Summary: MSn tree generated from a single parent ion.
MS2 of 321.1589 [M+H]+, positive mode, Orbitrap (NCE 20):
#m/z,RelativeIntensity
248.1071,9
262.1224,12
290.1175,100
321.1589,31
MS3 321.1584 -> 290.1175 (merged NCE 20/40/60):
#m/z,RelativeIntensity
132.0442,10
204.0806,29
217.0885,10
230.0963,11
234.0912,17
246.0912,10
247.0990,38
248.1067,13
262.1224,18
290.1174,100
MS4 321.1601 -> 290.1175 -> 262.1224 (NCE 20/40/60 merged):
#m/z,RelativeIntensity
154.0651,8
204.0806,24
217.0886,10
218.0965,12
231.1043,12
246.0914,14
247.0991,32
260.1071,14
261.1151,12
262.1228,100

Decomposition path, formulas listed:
C20H21N2O2+ -(CH5N)-> C19H16NO2+ -(CO)-> C18H16NO+
{"formula": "C20H20N2O2", "smiles": "COc1cccc(-c2[nH]c3ccccc3c2C2CCC(=O)N2C)c1"}
